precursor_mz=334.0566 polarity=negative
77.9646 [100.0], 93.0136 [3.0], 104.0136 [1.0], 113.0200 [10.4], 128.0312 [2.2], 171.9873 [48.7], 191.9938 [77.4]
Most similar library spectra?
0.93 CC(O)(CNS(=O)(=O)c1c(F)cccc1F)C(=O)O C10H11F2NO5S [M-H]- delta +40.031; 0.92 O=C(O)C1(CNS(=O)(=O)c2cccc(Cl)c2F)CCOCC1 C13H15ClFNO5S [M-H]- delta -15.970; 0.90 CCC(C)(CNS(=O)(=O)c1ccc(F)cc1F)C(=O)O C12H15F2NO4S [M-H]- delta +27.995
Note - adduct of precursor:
[M-H]-
MolecularFormula:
C13H15F2NO5S
Major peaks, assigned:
171.9873 C6H3FNO2S-, 113.0200 C6H3F2-, 77.9646 NO2S-
Which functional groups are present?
carboxylic acid; sulfonamide; benzene ring; aryl fluoride
Can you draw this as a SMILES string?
O=C(O)C1(CNS(=O)(=O)c2c(F)cccc2F)CCOCC1
Which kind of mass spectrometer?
Bruker timsTOF Pro 2
Energy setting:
40 eV
CCS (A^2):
167.9
